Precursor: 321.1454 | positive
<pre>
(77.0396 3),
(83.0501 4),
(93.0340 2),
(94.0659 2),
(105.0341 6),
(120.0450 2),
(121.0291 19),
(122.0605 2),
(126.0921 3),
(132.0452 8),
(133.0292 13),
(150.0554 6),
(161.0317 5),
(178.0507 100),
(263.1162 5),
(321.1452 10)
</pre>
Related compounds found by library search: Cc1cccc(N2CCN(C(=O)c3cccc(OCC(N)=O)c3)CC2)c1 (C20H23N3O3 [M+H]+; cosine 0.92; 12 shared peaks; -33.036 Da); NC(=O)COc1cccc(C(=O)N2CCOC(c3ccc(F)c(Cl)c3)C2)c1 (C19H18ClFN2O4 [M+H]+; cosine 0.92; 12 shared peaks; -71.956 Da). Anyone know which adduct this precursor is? [M+H]+. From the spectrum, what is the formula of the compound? C16H20N2O5. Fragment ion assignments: 178.0507 C9H8NO3+, 133.0292 C8H5O2+, 121.0291 C7H5O2+. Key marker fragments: 105.0341 = benzoyl; 77.0396 = phenyl. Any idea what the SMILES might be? N1(C(=O)c2cccc(OCC(N)=O)c2)CCOCC12CCOC2. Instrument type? Bruker timsTOF Pro 2. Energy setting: 40 eV. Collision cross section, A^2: 169.8.
